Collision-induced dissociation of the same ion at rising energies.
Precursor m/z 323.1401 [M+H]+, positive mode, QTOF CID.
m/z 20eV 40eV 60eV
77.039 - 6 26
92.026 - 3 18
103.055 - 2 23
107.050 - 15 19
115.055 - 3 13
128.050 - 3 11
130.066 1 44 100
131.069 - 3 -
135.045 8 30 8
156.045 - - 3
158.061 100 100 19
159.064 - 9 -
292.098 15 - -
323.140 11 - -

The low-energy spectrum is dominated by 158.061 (C10H8NO+), the high-energy spectrum by 130.066 (C9H8N+).
Formula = C19H18N2O3
Smiles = c1ccc2cc(CN(C)C(=O)c3cccc(OC)c3)c(=O)[nH]c2c1
